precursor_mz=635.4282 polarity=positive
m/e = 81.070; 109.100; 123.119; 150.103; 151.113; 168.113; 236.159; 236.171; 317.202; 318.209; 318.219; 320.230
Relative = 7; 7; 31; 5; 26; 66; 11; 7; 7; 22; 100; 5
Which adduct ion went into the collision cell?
[2M+H]+
Theoretical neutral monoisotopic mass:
317.2103
Give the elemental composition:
C18H27N3O2
Top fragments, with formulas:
318.219 C18H28N3O2+; 168.113 C8H14N3O+; 151.113 C10H15O+; 150.103 C8H12N3+; 109.100 C8H13+; 81.070 C6H9+
Translate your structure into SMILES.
CC(C)=CC1C(C(=O)NC2CCOC2c2cnn(C)c2)C1(C)C
Instrument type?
Bruker timsTOF Pro 2
Which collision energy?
stepped 20/40/60 eV
